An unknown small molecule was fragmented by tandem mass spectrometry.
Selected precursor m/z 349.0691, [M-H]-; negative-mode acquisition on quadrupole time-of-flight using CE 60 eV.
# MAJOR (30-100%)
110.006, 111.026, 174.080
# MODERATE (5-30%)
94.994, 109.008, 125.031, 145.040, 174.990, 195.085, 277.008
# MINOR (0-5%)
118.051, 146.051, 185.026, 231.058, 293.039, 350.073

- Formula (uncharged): C16H18N2O3S2
- Top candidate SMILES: CCc1ccc(S(=O)(=O)Nc2ccc(N3CCCC3=O)cc2)s1
- Exam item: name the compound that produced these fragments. 5-ethyl-N-[4-(2-oxopyrrolidin-1-yl)phenyl]thiophene-2-sulfonamide
